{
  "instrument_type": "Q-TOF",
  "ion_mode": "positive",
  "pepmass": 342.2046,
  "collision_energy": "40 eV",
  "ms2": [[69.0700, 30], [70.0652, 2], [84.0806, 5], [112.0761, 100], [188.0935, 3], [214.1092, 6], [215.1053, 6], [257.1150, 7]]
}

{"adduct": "[M+H]+", "neutral_mass": "341.1964", "precursor_ion": "C17H24N7O+", "fragments": "257.1150 C12H13N6O+; 215.1053 C10H11N6+; 214.1092 C11H12N5+; 188.0935 C9H10N5+; 112.0761 C6H10NO+; 84.0806 C5H10N+; 69.0700 C5H9+", "neutral_losses": "C5H11N (piperidine) to 257.1150", "diagnostic_ions": "84.0806 = tetrahydropyridinium (piperidine type)", "formula": "C17H23N7O", "rdbe": "10", "groups": "urea; piperidine; piperazine; pyrazole", "name": "2-[4-(piperidine-1-carbonyl)piperazin-1-yl]-6-(1H-pyrazol-1-yl)pyrazine", "smiles": "O=C(N1CCCCC1)N1CCN(c2cncc(-n3cccn3)n2)CC1"}
